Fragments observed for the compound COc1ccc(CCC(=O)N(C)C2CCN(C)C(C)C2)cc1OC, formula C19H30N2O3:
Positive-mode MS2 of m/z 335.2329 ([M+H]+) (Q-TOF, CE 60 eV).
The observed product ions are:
69.071 16
70.065 4
77.039 3
79.055 5
84.081 14
90.048 5
91.054 5
106.042 5
107.050 28
112.113 100
118.042 3
135.044 13
136.052 4
151.076 88
CCS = 174.9
